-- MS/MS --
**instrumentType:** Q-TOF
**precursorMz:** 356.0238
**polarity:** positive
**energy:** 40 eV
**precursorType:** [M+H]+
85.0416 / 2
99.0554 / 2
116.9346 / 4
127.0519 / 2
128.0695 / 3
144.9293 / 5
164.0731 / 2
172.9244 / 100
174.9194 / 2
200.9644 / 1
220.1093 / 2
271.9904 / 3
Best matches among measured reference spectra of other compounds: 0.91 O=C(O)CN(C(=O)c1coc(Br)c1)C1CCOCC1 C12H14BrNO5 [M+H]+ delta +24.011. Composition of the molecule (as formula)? C13H14BrN3O4. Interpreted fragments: 172.9244 C5H2BrO2+, 144.9293 C4H2BrO+, 116.9346 C3H2Br+. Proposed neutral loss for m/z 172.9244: C8H13N3O2. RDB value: 8. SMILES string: Cc1nnc(C2CN(C(=O)c3coc(Br)c3)CC(C)O2)o1.
